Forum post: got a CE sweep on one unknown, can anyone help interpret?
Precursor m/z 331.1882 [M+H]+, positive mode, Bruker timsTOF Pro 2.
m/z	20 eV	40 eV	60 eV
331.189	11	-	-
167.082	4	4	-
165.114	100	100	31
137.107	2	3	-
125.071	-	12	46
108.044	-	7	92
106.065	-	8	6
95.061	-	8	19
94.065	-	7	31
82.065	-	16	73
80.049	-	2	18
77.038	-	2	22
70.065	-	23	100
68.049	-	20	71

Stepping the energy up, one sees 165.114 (C8H13N4+) lose its lead to 70.065 (C4H8N+).
Fragment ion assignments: 165.114 C8H13N4+, 125.071 C6H9N2O+, 108.044 C6H6NO+, 95.061 C5H7N2+, 94.065 C6H8N+, 82.065 C5H8N+, 80.049 C5H6N+, 77.038 C6H5+
What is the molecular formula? C16H22N6O2
Structural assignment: CC(=O)NCc1cc(OC2CCN(Cc3cn(C)nn3)C2)ccn1
